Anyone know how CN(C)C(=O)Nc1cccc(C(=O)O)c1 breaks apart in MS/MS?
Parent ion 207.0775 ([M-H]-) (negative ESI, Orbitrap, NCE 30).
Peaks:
163.087/1000;92.050/148;162.019/81;41.998/62;118.030/60;87.056/46;207.077/26
